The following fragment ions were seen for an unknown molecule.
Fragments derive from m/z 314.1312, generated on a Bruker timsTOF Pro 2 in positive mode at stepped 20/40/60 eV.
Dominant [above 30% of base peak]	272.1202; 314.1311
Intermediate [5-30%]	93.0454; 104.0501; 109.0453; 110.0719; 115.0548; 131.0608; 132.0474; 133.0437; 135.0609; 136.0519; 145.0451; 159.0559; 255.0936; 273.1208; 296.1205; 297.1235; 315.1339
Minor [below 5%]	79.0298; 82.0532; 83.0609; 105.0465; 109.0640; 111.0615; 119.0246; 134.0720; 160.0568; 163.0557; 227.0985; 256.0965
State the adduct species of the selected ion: [M+H]+. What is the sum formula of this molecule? C17H16FN3O2. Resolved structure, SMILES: CC(=O)Nc1ccc(NC(=O)C2CC2c2ccc(F)cc2)nc1.
